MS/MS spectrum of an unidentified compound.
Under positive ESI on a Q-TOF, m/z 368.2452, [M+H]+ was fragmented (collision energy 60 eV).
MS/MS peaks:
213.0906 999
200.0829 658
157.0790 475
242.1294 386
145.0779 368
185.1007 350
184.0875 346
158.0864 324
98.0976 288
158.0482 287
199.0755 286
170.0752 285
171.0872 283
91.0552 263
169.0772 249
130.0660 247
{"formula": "C21H29N5O", "smiles": "C(=O)(Nc1cnn(-c2cccc(C)c2)c1CCC)N1CCN(C2CC2)CC1"}
